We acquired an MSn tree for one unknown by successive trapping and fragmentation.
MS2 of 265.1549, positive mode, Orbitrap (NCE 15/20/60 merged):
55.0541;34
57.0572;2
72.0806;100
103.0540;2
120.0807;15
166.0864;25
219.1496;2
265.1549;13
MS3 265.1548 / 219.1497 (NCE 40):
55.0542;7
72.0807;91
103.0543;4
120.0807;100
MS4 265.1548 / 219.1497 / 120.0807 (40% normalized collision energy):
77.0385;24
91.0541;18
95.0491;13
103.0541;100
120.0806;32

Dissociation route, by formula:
C14H21N2O3+, minus CH2O2 gives C13H19N2O+, minus C5H9NO gives C8H10N+
Q: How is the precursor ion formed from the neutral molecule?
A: [M+H]+
Q: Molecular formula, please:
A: C14H20N2O3
Q: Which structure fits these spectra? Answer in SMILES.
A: CC(C)C(N)C(=O)NC(Cc1ccccc1)C(=O)O
Q: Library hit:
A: H-val-phe-oh
